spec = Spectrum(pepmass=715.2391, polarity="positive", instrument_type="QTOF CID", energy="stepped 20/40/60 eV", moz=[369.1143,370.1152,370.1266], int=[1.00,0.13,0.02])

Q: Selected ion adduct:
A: [2M+Na]+
Q: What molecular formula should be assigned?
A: C17H16F2N4O2
